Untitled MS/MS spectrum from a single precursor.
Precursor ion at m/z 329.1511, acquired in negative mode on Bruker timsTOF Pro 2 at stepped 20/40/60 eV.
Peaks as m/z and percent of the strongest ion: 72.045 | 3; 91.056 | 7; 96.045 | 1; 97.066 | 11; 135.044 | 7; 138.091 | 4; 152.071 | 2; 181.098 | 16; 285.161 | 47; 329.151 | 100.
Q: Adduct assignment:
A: [M-H]-
Q: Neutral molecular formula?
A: C18H22N2O4
Q: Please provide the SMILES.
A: Cc1noc(C)c1CC(C)C(=O)NCCc1ccc(C(=O)O)cc1
